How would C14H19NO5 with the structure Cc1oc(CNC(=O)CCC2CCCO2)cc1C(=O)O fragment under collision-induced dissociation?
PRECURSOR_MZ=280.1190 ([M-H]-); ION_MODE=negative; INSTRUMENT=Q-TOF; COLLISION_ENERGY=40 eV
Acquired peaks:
peakList = [(110.062, 1.00), (81.023, 0.21), (108.046, 0.10)]
CCS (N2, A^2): 168.7
